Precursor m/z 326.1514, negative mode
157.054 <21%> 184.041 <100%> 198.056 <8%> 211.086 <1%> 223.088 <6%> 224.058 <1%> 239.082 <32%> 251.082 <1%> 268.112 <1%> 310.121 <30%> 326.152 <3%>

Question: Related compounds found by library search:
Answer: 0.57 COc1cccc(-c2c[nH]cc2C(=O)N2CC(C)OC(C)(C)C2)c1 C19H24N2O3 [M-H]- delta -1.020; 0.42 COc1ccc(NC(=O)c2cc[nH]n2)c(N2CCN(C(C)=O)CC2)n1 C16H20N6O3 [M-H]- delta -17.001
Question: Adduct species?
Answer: [M-H]-
Question: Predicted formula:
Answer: C18H21N3O3
Question: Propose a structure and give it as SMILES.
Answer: CC(=O)N1CCN(C(=O)c2c[nH]cc2-c2ccccc2OC)CC1
Question: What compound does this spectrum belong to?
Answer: 1-{4-[4-(2-methoxyphenyl)-1H-pyrrole-3-carbonyl]piperazin-1-yl}ethan-1-one
Question: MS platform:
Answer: Bruker timsTOF Pro 2
Question: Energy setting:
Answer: 40 eV
Question: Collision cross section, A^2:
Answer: 177.2
